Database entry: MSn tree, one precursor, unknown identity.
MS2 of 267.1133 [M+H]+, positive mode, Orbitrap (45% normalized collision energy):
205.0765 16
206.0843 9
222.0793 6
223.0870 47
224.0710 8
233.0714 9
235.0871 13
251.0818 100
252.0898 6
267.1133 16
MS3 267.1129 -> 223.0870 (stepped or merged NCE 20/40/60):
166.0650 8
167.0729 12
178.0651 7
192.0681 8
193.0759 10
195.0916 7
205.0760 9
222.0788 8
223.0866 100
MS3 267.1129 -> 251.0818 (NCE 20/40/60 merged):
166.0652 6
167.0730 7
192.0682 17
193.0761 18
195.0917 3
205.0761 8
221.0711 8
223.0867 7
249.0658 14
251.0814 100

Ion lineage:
C16H15N2O2+ -(C2H4O)-> C14H11N2O+
C16H15N2O2+ -(CH4)-> C15H11N2O2+
formula	C16H14N2O2
class	Benzene and substituted derivatives
smiles	COc1ccc(C=C(C#N)c2cccnc2)cc1OC
